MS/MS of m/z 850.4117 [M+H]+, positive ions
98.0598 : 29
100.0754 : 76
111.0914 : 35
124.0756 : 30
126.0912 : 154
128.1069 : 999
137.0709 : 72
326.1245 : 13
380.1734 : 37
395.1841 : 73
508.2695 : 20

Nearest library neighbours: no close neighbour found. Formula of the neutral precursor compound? C42H51N13O7. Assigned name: diABZI STING agonist-1. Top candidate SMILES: n1c(NC(=O)c2cc(C)nn2CC)n(CC=CCn2c(NC(=O)c3cc(C)nn3CC)nc3cc(C(N)=O)cc(OCCCN4CCOCC4)c32)c2c(OC)cc(C(N)=O)cc12. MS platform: Orbitrap ID-X. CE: 30% (normalized).
